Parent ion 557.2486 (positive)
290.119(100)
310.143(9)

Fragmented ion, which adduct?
[2M+Na]+
Monoisotopic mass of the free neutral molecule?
267.1293
Give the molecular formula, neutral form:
C14H21NO2S
Instrument:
Bruker timsTOF Pro 2
Collision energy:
20 eV
Collision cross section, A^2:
229.5
